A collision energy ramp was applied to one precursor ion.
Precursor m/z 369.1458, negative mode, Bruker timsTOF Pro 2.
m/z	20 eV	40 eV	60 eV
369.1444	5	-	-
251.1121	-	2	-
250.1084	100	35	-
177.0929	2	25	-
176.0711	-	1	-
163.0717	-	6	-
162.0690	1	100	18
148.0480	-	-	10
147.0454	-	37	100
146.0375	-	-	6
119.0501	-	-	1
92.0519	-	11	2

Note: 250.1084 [C13H16NO4-] is the top peak at low CE, replaced by 147.0454 [C9H7O2-] once the energy is high.
1. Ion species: [M-H]-
2. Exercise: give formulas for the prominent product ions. 250.1084 C13H16NO4-, 177.0929 C11H13O2-, 162.0690 C10H10O2-, 147.0454 C9H7O2-, 92.0519 C6H6N-
3. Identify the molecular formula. C20H22N2O5
4. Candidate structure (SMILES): COc1cc2c(cc1OC)C(CC(=O)O)N(C(=O)Cc1cccnc1)CC2
